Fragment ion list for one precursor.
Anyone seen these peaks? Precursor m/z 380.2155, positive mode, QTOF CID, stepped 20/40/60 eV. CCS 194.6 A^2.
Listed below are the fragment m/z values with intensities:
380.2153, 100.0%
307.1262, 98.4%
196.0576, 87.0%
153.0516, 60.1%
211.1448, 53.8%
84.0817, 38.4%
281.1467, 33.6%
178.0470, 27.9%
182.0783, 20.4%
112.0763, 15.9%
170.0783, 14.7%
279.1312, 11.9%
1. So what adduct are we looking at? [M+H]+
2. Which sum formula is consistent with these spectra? C20H27F2N3O2
3. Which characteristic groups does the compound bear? amide; urea; benzene ring; piperidine; aryl fluoride
4. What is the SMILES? CC(C)CNC(=O)N1CCCC(C(=O)N2CCc3c(F)cc(F)cc3C2)C1
